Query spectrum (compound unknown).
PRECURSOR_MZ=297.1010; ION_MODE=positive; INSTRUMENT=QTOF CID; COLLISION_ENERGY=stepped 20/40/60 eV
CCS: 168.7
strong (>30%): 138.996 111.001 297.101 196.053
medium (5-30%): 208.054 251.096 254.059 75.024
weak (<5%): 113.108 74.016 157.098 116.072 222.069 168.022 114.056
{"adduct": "[M+H]+", "formula": "C14H17ClN2O3", "smiles": "O=C(O)CN1CCCN(C(=O)c2cccc(Cl)c2)CC1"}
